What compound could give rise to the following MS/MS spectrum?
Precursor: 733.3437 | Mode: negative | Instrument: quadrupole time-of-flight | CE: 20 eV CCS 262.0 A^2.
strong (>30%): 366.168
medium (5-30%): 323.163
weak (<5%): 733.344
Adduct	[2M-H]-
Neutral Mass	367.1757
Precursor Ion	C36H41N14O4-
Fragments	366.168 C18H20N7O2-, 323.163 C17H19N6O-
Formula	C18H21N7O2
Groups	amide, benzene ring, pyrazole
Smiles	Cc1nnc(C(NC(=O)c2cc(C(N)=O)n(-c3ccccc3)n2)C(C)C)[nH]1
